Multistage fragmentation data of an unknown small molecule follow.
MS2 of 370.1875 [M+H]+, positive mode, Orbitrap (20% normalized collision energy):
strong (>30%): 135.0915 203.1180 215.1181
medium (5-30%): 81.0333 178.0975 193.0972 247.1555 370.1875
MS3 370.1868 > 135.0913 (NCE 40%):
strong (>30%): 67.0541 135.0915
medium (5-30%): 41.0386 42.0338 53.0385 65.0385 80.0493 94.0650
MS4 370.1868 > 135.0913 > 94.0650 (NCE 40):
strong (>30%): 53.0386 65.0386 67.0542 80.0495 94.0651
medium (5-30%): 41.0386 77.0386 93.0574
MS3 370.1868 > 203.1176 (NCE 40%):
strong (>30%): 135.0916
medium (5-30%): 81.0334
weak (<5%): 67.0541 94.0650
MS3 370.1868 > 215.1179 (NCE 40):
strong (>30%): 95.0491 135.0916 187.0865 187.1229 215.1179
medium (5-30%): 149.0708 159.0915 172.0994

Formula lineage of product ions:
C19H24N5O3+ -(C11H13N3O3)-> C8H11N2+ -(C2H3N)-> C6H8N+
C19H24N5O3+ -(C6H9N3O2)-> C13H15N2O+
Which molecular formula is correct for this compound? C19H23N5O3. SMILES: COc1nn(C)cc1C(=O)N(Cc1ccco1)Cc1nn(C)c2c1CCC2.
